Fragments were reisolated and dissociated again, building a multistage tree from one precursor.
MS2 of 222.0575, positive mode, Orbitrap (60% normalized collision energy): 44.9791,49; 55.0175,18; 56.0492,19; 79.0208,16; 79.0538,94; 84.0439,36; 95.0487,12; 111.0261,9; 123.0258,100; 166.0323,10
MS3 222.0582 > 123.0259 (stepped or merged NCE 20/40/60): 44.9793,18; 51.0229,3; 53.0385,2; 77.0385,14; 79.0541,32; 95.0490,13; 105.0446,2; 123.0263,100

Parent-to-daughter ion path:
C11H12NO2S+ -(C4H5NO2)-> C7H7S+
Ion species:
[M+H-H2O]+
Which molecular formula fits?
C11H13NO3S
Candidate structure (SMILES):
O=C(O)CCC(=O)N1CCc2sccc2C1
